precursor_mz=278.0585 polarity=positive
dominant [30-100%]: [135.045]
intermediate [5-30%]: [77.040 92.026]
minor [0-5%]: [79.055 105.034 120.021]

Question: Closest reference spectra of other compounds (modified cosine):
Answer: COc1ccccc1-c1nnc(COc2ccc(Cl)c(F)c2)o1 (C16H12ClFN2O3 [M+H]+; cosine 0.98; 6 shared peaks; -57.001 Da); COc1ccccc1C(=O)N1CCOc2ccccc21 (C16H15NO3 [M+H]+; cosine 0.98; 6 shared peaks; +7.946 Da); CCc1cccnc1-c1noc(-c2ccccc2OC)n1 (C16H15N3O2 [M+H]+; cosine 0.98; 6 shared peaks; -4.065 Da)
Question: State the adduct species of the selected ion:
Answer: [M+H]+
Question: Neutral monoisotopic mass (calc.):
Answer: 277.0506
Question: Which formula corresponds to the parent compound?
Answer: C14H12ClNO3
Question: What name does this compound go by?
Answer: N-(3-chloro-4-hydroxyphenyl)-2-methoxybenzamide
Question: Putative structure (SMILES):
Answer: c1cccc(OC)c1C(=O)Nc1ccc(O)c(Cl)c1
Question: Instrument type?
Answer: Bruker timsTOF Pro 2
Question: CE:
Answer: 40 eV
Question: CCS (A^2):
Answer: 161.2
